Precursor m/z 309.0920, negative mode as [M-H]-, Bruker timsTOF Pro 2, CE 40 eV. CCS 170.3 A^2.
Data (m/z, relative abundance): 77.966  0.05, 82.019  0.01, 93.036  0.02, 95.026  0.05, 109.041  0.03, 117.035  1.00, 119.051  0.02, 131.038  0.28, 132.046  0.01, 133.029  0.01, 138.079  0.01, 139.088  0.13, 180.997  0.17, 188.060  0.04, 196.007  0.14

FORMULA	C14H18N2O4S
SMILES	CCC(C)C(NS(=O)(=O)c1cc2ccccc2o1)C(N)=O
